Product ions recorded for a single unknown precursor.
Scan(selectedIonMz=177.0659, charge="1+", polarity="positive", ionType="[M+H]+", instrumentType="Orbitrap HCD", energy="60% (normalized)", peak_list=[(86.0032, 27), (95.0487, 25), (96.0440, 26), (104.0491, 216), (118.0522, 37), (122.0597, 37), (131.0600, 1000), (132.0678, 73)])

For [M+H]+ the neutral molecule weighs 177.0659 - 1.0073 = 176.0586.
Only C9H8N2O2 fits within 5 ppm (+0.3 ppm, RDBE 7).
Subformula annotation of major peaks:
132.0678 C8H8N2+, loss of CHO2
131.0600 C8H7N2+, loss of formic acid (or H2O + CO) (CH2O2)
118.0522 C7H6N2+, loss of C2H3O2
Interpreted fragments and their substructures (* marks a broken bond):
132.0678 *Cc1c[nH]c2ncccc12
131.0600 *Cc1c[nH]c2ncccc12
118.0522 *c1c[nH]c2ncccc12
Taken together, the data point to O=C(O)Cc1c[nH]c2ncccc12 (C9H8N2O2).
